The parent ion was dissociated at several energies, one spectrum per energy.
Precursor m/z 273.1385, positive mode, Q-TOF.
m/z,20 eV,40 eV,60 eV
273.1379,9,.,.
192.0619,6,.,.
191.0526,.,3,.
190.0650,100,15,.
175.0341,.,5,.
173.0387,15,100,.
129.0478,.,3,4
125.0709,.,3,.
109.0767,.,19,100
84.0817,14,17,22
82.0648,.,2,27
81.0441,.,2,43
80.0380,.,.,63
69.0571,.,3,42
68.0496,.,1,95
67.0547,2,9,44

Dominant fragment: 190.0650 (C6H12N3O2S+) at low energy, 109.0767 (C6H9N2+) at high energy.
1. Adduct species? [M+H]+
2. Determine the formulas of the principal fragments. 190.0650 C6H12N3O2S+, 173.0387 C6H9N2O2S+, 109.0767 C6H9N2+, 84.0817 C5H10N+, 82.0648 C5H8N+, 81.0441 C4H5N2+, 80.0380 C4H4N2+, 69.0571 C4H7N+
3. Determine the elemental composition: C11H20N4O2S
4. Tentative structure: c1(S(=O)(=O)NC(CN)C2CC2)cn(CC)c(C)n1
